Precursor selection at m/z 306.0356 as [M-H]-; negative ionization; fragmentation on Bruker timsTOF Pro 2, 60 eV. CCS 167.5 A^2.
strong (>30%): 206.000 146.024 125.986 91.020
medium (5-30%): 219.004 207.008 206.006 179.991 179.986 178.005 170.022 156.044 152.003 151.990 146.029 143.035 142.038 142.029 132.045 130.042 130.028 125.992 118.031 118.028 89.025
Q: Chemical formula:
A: C12H12ClF2NO4
Q: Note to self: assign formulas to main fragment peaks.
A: 206.000 C10H5ClNO2-; 146.024 C8H4NO2-; 132.045 C8H6NO-
Q: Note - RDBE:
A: 6
Q: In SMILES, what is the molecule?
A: COc1cc(C(=O)NC(CC(F)F)C(=O)O)ccc1Cl
